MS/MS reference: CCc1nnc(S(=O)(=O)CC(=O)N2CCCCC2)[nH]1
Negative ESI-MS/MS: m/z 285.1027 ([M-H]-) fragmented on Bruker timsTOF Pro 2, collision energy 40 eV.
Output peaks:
66.0104 6
96.0571 4
105.0331 6
108.0569 18
120.0563 100
124.0513 4
136.0519 25
152.0462 9
200.0145 15
